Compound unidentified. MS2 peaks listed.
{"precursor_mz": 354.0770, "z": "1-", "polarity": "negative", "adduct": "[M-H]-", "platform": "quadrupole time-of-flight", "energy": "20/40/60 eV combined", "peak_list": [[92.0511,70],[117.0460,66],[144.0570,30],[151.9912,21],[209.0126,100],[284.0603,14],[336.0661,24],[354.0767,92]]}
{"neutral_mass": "355.0836", "precursor_ion": "C17H13ClN5O2-", "formula": "C17H14ClN5O2", "groups": "amide, benzene ring, aryl chloride", "smiles": "CNC(=O)c1cc(Cl)ccc1NC(=O)c1cnn(-c2ccccc2)n1"}
